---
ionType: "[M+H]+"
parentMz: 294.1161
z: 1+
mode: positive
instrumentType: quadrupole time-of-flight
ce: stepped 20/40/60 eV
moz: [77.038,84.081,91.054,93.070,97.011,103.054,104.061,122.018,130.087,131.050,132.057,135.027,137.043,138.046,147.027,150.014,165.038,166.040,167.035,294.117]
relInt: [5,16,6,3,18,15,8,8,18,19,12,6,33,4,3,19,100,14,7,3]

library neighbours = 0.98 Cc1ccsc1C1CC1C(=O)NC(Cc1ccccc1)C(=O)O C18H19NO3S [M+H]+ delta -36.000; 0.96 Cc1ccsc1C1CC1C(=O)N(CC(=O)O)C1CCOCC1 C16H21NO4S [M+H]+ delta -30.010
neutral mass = 293.1086
candidate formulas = C15H19NO3S (+0.9 ppm), C12H18ClF2N3O (-6.2 ppm), C11H21ClN3O2P (+9.7 ppm); 26 CHNOPSFCl formulas within 10 ppm
formula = C15H19NO3S
fragments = 165.038 C9H9OS+; 150.014 C8H6OS+; 137.043 C8H9S+; 131.050 C9H7O+; 97.011 C5H5S+
diagnostic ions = 84.081 = tetrahydropyridinium (piperidine type)
groups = carboxylic acid, amide, piperidine, thiophene
smiles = Cc1ccsc1C1CC1C(=O)N1CCCCC1C(=O)O
